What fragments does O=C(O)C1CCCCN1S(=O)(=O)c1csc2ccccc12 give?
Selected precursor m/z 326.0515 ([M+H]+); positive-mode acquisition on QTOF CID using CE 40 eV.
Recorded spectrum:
above 30% of base peak at m/z 149.006, 133.011 [C8H5S+], 196.973 [C8H5O2S2+].
5-30% at m/z 84.081 [C5H10N+], 89.039, 121.011.
below 5% at m/z 135.026 [C8H7S+], 164.038 [C5H10NO3S+], 280.047 [C13H14NO2S2+].
CCS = 175.4
